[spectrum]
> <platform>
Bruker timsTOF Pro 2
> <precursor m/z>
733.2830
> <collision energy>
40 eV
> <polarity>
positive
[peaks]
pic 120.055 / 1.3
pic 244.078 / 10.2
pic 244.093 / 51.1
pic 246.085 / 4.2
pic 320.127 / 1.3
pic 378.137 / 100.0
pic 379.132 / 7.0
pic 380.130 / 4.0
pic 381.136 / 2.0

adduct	[2M+Na]+
neutral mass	355.1467
formula	C18H21N5OS
precursor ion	C36H42N10NaO2S2+
fragments	378.137 C18H21N5NaOS+
smiles	CC(C)c1nc(C2CCCN2c2ncnc3sc4c(c23)CCC4)no1
